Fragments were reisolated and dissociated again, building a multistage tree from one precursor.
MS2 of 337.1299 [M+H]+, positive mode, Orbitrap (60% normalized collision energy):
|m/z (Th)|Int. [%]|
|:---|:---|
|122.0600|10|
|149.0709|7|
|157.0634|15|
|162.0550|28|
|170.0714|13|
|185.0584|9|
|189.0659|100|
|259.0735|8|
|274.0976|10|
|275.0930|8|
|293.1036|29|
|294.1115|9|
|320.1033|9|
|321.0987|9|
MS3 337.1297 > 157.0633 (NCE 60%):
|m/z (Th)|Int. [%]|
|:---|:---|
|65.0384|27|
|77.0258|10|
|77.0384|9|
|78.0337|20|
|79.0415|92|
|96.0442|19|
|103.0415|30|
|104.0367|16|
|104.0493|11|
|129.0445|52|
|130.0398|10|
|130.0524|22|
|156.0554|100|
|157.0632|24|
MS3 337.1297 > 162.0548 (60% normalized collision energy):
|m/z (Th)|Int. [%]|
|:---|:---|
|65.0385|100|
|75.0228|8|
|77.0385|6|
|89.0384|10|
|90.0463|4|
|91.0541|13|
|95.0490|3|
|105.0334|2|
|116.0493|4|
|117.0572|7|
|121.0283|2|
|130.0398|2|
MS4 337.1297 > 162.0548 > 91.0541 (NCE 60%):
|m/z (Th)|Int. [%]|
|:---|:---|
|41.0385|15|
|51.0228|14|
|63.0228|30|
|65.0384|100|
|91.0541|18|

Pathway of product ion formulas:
C18H17N4O3+ -(C9H10NO3)-> C9H7N3+
{"formula": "C18H16N4O3", "smiles": "COc1ccc(Nc2nccc(Nc3cccc(C(=O)O)c3)n2)cc1"}
